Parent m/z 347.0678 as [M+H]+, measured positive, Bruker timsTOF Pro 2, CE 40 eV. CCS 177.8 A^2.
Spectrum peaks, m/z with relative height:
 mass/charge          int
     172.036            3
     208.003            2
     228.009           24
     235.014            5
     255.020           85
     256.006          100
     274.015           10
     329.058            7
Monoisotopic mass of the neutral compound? 346.0599
Parent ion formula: C14H14F3N2O3S+
Determine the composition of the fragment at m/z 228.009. C10H5F3NS+
What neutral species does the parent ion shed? H2O (water) to 329.058
Best-fit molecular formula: C14H13F3N2O3S
What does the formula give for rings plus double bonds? 8
Translate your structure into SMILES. O=C(NC(CO)CO)c1csc(-c2cccc(C(F)(F)F)c2)n1
Identify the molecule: N-(1,3-dihydroxypropan-2-yl)-2-[3-(trifluoromethyl)phenyl]-1,3-thiazole-4-carboxamide
